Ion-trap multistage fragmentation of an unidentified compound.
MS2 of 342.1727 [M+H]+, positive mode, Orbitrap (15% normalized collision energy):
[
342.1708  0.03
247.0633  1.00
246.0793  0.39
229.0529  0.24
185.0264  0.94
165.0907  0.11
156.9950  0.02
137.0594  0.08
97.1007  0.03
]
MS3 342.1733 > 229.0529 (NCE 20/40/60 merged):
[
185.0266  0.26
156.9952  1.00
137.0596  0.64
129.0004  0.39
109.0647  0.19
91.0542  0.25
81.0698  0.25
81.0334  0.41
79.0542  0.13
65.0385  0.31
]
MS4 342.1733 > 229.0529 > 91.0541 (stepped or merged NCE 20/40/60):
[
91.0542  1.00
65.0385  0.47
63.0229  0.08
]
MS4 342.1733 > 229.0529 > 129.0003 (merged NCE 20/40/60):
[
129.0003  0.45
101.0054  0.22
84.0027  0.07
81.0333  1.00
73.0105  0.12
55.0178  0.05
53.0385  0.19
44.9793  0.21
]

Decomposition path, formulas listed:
C17H28NO4S+ -(C7H15N)-> C10H13O4S+ -(C3H6O4S)-> C7H7+
C17H28NO4S+ -(C7H15N)-> C10H13O4S+ -(C5H8O2)-> C5H5O2S+
formula	C17H27NO4S
smiles	c1(OCC)ccc(OCC)c(S(=O)(=O)NC2CCCCCC2)c1
